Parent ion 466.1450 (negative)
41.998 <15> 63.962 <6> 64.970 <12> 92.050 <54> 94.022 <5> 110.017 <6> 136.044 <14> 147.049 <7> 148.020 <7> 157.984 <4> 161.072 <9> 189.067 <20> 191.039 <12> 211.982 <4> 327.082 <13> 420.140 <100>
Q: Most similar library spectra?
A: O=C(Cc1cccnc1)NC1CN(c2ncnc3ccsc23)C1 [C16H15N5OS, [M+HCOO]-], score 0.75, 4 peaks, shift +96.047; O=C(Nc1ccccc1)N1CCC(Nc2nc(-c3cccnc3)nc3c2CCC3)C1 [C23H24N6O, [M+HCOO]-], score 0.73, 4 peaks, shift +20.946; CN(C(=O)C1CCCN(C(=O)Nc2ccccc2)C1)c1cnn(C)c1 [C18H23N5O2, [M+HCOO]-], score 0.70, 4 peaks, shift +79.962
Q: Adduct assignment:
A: [M+HCOO]-
Q: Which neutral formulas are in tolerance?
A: C20H24FN3O4S (-0.9 ppm), C21H20FN7S (-4.0 ppm), C18H23F4N3O2S (+5.0 ppm); 87 CHNOPSFCl formulas within 5 ppm
Q: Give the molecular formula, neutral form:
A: C20H24FN3O4S
Q: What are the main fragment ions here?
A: 420.140 C20H23FN3O4S-; 327.082 C14H16FN2O4S-; 189.067 C10H9N2O2-; 161.072 C9H9N2O-; 136.044 C4H10NO2S-; 92.050 C6H6N-; 64.970 HO2S-; 41.998 CNO-
Q: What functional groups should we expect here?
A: amide, sulfonamide, benzene ring, aryl fluoride
Q: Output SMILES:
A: CCN(CC)S(=O)(=O)c1cc(C(=O)NC(C)C(=O)Nc2ccccc2)ccc1F
Q: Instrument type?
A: Orbitrap ID-X, MSn scans merged into one pseudo-MS2
Q: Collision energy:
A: NCE 15/20/40/60 merged
